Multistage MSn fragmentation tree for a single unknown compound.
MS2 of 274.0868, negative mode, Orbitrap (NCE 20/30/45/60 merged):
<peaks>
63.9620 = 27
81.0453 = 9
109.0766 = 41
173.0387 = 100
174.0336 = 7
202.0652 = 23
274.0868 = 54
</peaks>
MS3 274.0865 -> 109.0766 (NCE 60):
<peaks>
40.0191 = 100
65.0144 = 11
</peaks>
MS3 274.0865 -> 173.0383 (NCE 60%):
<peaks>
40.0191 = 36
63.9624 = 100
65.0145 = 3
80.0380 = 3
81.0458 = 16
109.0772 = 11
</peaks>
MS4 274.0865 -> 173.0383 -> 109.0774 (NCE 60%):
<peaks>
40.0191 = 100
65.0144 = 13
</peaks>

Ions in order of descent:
C10H16N3O4S- -(C4H7NO4S)-> C6H9N2-
C10H16N3O4S- -(C4H7NO2)-> C6H9N2O2S- -(O2S)-> C6H9N2-
1. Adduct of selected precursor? [M-H]-
2. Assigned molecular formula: C10H17N3O4S
3. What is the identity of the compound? (2S)-2-(N-methyl-1-ethyl-2-methyl-1H-imidazole-4-sulfonamido)propanoic acid
4. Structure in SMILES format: CCn1cc(S(=O)(=O)N(C)C(C)C(=O)O)nc1C
